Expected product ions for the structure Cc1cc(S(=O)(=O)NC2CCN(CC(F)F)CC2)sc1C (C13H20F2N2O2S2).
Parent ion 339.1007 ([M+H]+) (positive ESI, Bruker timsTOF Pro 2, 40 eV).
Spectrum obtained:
92.0316:8 94.0476:9 120.0628:22 127.0221:4 135.0736:5 146.0783:5 148.0940:100
CCS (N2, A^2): 174.2
